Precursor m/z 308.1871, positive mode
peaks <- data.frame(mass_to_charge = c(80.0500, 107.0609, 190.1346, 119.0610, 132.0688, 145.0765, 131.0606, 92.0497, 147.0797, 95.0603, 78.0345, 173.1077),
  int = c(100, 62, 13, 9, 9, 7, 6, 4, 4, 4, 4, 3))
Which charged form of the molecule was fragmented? [M+H]+
Deduce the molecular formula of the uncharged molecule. C18H21N5
Precursor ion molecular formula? C18H22N5+
Note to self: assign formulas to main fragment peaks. 190.1346 C11H16N3+; 107.0609 C6H7N2+; 80.0500 C5H6N+
Give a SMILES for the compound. c1cc(CN2CCCCC2c2nc3ccccc3[nH]2)cc(N)n1
Instrument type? Bruker timsTOF Pro 2
Energy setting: 60 eV
CCS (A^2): 170.3
